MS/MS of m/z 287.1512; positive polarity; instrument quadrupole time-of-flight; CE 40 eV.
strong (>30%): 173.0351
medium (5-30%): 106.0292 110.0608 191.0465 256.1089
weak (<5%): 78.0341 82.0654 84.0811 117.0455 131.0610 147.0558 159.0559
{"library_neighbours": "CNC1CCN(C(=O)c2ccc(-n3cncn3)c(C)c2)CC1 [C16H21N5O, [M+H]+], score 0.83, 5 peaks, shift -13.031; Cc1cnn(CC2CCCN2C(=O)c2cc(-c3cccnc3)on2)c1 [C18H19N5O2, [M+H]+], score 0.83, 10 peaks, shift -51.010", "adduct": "[M+H]+", "neutral_mass": "286.1430", "formula": "C15H18N4O2", "fragments": "256.1089 C14H14N3O2+, 173.0351 C9H5N2O2+, 147.0558 C8H7N2O+, 117.0455 C7H5N2+, 110.0608 C6H8NO+, 106.0292 C6H4NO+, 84.0811 C5H10N+, 78.0341 C5H4N+", "rdbe": "9", "smiles": "N1(C(=O)c2cc(-c3ccncc3)on2)CCCC1CNC", "name": "methyl({1-[5-(pyridin-4-yl)-1,2-oxazole-3-carbonyl]pyrrolidin-2-yl}methyl)amine"}
